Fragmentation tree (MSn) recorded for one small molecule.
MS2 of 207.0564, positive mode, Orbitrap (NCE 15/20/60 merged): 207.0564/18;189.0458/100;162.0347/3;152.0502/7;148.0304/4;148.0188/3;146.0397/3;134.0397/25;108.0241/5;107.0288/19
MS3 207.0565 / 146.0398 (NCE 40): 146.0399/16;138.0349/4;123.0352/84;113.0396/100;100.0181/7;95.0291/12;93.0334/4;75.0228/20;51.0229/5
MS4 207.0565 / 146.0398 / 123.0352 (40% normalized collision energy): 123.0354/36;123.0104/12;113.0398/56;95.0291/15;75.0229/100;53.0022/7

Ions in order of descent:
C10H8FN2O2+, minus CH3NO2 gives C9H5FN+
Adduct: [M+H]+
Formula: C10H7FN2O2
Name: 5-FLUORO-2-(1H-PYRAZOL-1-YL)BENZOIC ACID
Smiles: O=C(O)c1cc(F)ccc1-n1cccn1
